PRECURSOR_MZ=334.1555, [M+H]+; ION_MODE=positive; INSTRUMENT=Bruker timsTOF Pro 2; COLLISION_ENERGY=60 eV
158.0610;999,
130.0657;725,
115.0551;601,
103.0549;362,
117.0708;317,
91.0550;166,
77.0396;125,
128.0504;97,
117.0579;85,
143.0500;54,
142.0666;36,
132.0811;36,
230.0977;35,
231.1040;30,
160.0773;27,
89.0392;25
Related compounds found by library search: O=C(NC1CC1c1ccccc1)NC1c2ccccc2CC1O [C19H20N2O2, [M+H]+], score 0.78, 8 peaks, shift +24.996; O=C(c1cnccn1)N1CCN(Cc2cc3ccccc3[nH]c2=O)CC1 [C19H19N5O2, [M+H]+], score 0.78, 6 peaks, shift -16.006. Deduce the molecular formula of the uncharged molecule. C20H19N3O2. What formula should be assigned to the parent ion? C20H20N3O2+. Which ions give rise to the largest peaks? 158.0610 C10H8NO+, 130.0657 C9H8N+, 117.0708 C9H9+, 115.0551 C9H7+, 103.0549 C8H7+. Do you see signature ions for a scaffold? 130.0657 = indolylmethyl (quinolinium); 91.0550 = benzyl/tropylium; 77.0396 = phenyl. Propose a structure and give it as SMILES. Cn1cc(C(=O)N2CCc3c(cccc3C(N)=O)C2)c2ccccc21.
